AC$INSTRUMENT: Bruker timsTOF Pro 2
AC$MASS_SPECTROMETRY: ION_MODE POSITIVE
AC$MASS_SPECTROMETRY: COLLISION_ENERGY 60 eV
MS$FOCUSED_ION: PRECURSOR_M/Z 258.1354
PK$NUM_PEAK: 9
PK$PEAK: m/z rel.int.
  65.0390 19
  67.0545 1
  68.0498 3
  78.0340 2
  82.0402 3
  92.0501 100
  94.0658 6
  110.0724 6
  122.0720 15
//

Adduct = [M+H]+
Formula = C13H15N5O
Smiles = Cc1cccc(C(=O)NCc2nnc3n2CCC3)n1
Name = 6-methyl-N-({5H,6H,7H-pyrrolo[2,1-c][1,2,4]triazol-3-yl}methyl)pyridine-2-carboxamide
